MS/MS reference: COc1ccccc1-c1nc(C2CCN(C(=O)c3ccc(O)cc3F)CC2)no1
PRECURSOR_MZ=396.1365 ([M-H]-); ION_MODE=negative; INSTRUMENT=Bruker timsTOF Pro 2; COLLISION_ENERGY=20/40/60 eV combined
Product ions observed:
**High** 175.051 [C9H7N2O2-]	396.137 [C21H19FN3O4-]
**Mid** 89.028 [C6H3N-]	132.033 [C7H4N2O-]	160.028 [C8H4N2O2-]	226.098 [C13H12N3O-]	245.073	258.125 [C14H16N3O2-]
Collision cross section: 208.4
